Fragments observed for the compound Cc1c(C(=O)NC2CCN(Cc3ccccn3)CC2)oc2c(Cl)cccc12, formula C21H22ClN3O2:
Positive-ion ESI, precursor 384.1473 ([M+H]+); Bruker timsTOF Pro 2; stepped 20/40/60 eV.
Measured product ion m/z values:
# Abundant
121.0767 [C7H9N2+] / 175.1237 [C11H15N2+] / 384.1481 [C21H23ClN3O2+]
# Less abundant
83.0730 [C5H9N+] / 92.0499 [C6H6N+] / 144.0813 [C10H10N+] / 193.0055 [C10H6ClO2+]
CCS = 197.2
